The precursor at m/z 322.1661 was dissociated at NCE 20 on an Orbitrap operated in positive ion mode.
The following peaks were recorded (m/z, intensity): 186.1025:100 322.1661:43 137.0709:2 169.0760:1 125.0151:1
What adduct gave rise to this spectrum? [M+H]+
Which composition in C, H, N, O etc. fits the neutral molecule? C18H19N5O
Functional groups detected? nitrile, pyridine, pyrrolidine
SMILES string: N#Cc1ccncc1N1CCC(COc2ccc(C3CC3)nn2)C1
Substance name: 3-(3-{[(6-cyclopropylpyridazin-3-yl)oxy]methyl}pyrrolidin-1-yl)pyridine-4-carbonitrile
